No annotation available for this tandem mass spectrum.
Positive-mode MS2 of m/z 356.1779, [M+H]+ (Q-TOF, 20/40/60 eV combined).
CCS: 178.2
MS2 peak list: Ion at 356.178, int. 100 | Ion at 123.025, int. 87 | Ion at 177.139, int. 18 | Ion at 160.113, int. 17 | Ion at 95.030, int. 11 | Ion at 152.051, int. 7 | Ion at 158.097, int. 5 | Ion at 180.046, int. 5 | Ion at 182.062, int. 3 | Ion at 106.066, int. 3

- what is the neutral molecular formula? C20H22FN3O2
- Functional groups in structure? amide; aniline nitrogen; benzene ring; pyrrolidine; aryl fluoride
- Resolved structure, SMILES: O=C(CNC(=O)c1ccccc1F)NCC1CCN(c2ccccc2)C1
